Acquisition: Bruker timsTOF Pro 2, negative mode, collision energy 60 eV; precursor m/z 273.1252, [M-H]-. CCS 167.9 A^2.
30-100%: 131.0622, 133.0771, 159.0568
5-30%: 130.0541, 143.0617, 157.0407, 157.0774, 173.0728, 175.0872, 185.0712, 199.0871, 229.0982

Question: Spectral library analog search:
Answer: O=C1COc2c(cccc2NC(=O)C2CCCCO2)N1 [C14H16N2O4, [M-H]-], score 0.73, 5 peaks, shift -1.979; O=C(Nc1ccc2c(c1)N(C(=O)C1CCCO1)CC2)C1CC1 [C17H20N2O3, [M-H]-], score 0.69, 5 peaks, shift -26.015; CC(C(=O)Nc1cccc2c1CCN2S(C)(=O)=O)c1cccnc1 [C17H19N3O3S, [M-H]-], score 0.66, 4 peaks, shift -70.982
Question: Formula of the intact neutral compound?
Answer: C15H18N2O3
Question: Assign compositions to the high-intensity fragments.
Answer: 173.0728 C10H9N2O-; 159.0568 C9H7N2O-; 133.0771 C8H9N2-; 131.0622 C8H7N2-; 130.0541 C8H6N2-
Question: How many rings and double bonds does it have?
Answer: 8
Question: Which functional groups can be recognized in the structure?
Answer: amide; benzene ring
Question: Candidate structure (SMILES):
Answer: c12cccc(NC(=O)C3CCOC3)c1CCN2C(C)=O
